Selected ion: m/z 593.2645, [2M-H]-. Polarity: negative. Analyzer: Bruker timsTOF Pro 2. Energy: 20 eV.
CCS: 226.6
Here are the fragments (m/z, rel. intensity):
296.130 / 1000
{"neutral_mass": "297.1365", "formula": "C18H19NO3"}
